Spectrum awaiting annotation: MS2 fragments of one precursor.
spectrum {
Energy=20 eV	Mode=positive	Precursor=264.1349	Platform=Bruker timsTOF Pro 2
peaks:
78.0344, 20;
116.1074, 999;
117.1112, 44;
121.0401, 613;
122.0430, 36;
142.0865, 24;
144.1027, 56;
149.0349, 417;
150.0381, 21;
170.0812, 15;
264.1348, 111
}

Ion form [M+H]+; neutral M computed as 264.1349 - 1.0073 = 263.1276.
11 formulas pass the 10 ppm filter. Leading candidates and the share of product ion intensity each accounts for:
C10H18FN3O4 -1.9 ppm, 49%
C13H17N3O3 +2.4 ppm, 96%
C11H22NO4P -3.9 ppm, 49%
C8H18ClN7O +5.7 ppm, 64%
C7H18N7O2P +6.3 ppm, 50%
m/z 144.1027 unexplained by C8H18ClN7O; explained by C13H17N3O3 as C7H14NO2+.
Formula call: C13H17N3O3 | +2.4 ppm | RDBE 7
The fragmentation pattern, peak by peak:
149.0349 C7H5N2O2+, loss of C6H13NO
144.1027 C7H14NO2+, loss of C6H4N2O
121.0401 C6H5N2O+, loss of C7H13NO2
116.1074 C6H14NO+, loss of C7H4N2O2
Which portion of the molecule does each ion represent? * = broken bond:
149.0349 *C(=O)C(=O)Nc1ccccn1
144.1027 *C(=O)N1CCOC(C)(C)C1
121.0401 *C(=O)Nc1ccccn1
116.1074 *N1CCOC(C)(C)C1
Top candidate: 2-(2,2-dimethylmorpholin-4-yl)-2-oxo-N-(pyridin-2-yl)acetamide, C13H17N3O3, SMILES C1N(C(=O)C(=O)Nc2ccccn2)CCOC1(C)C
